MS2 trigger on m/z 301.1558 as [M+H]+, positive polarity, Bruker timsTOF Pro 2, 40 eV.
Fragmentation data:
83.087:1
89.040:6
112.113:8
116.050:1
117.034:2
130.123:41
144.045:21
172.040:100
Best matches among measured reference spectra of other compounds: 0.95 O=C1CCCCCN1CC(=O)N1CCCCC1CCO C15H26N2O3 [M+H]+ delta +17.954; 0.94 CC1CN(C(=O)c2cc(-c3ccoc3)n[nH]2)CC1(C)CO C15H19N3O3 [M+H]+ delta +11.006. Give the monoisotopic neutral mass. 300.1474. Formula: C17H20N2O3. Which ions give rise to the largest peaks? 172.040 C10H6NO2+, 144.045 C9H6NO+, 130.123 C7H16NO+. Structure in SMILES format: CC1CCN(C(=O)c2c[nH]c(=O)c3ccccc23)CC1CO.
